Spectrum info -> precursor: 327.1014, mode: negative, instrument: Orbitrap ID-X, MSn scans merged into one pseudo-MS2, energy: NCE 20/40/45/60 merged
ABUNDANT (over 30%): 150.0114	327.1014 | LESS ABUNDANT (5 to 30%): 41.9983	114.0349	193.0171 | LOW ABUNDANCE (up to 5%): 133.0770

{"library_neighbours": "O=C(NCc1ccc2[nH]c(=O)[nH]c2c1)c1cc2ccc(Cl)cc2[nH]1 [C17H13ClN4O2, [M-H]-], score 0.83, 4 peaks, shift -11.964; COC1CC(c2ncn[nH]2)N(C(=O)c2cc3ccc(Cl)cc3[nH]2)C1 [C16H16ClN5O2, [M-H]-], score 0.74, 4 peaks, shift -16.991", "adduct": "[M-H]-", "candidate_formulas": "C9H21ClN6O3S (+0.7 ppm), C17H17ClN4O (-1.3 ppm), C13H18FN4O3P (-4.2 ppm); 34 CHNOPSFCl formulas within 5 ppm", "formula": "C17H17ClN4O", "fragments": "193.0171 C9H6ClN2O-, 150.0114 C8H5ClN-, 114.0349 C8H4N-, 41.9983 CNO-", "smiles": "O=C(c1cc2cc(Cl)ccc2[nH]1)N1CCCCC1c1ncc[nH]1"}
